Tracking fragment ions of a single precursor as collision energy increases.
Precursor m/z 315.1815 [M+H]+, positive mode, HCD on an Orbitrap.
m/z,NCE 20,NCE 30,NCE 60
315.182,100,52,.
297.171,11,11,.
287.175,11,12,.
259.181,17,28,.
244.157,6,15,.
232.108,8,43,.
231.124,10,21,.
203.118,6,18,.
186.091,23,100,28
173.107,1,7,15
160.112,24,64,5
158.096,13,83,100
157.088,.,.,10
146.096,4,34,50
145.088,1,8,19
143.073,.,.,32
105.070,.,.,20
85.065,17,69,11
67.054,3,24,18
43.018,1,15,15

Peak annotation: 297.171 C17H21N4O+, 231.124 C12H15N4O+, 105.070 C8H9+, 85.065 C5H9O+, 67.054 C5H7+, 43.018 C2H3O+
Elemental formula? C17H22N4O2
Please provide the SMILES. c1cc(C)c(-n2nnc(C(=O)NCC3CCCO3)c2C)c(C)c1
So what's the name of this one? 1-(2,6-dimethylphenyl)-5-methyl-N-((tetrahydrofuran-2-yl)methyl)-1H-1,2,3-triazole-4-carboxamide
